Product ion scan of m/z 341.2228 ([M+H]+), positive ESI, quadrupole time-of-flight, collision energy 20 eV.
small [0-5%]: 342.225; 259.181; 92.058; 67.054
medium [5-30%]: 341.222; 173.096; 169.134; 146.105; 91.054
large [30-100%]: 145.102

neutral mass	340.2151
precursor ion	C21H29N2O2+
fragments	169.134 C9H17N2O+, 145.102 C11H13+, 91.054 C7H7+
diagnostic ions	91.054 = benzyl/tropylium
formula	C21H28N2O2
rdbe	9
groups	amide; benzene ring; piperazine
smiles	O=C(C1CCC1)N1CCN(C(=O)C2(Cc3ccccc3)CCC2)CC1
